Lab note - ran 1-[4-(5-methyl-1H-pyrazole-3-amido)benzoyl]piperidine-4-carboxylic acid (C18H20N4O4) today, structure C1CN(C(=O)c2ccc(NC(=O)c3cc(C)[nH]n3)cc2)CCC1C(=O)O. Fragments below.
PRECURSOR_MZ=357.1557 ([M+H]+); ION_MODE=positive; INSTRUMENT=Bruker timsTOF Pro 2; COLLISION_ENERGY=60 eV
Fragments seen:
mz,intensity
92.050,18
93.034,4
108.056,2
109.040,100
120.045,66
121.029,13
CCS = 193.9
